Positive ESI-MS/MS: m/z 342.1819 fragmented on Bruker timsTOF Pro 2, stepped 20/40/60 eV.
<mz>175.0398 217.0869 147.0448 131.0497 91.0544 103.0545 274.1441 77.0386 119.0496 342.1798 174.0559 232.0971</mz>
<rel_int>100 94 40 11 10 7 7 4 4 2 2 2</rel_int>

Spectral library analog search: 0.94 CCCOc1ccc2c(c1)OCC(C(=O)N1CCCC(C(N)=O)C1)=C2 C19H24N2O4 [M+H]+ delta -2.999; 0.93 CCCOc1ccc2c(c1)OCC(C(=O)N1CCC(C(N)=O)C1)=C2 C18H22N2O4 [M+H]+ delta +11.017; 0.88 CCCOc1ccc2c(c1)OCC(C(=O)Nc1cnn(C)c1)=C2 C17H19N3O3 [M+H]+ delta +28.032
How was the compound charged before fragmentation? [M+H]+
Which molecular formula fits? C19H23N3O3
Molecular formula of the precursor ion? C19H24N3O3+
Assign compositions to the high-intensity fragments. 217.0869 C13H13O3+, 175.0398 C10H7O3+, 147.0448 C9H7O2+
Substructure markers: 147.0448 = coumaroyl acylium; 91.0544 = benzyl/tropylium; 77.0386 = phenyl
Structure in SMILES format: CCCOc1ccc2c(c1)OCC(C(=O)NC(C)Cn1cccn1)=C2
